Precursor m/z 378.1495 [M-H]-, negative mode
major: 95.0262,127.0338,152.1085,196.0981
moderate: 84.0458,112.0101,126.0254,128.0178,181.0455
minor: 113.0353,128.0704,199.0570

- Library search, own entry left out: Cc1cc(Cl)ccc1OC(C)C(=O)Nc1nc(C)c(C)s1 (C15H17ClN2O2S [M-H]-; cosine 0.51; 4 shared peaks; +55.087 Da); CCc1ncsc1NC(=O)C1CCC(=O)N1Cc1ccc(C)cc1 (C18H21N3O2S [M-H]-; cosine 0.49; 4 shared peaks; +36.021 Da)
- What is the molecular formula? C18H25N3O4S
- Give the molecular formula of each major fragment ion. 196.0981 C10H14NO3-; 152.1085 C9H14NO-; 127.0338 C5H7N2S-; 126.0254 C5H6N2S-; 84.0458 C4H6NO-
- Structure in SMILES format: Cc1nc(NC(=O)C(C)OC(=O)C2CCN(C(=O)C3CC3)CC2)sc1C
- Instrument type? Bruker timsTOF Pro 2
- Energy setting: 60 eV
- Collision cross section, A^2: 193.3
